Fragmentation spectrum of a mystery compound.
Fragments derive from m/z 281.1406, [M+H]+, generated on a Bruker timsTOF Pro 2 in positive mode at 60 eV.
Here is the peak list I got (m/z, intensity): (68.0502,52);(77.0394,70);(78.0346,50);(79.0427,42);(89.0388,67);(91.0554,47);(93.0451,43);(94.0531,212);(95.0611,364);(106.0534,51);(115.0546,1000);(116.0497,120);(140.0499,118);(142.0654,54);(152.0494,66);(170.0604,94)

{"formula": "C16H16N4O", "name": "N-[(3-methyl-1H-pyrazol-4-yl)methyl]-5-phenoxypyridin-2-amine", "smiles": "Cc1n[nH]cc1CNc1ccc(Oc2ccccc2)cn1"}
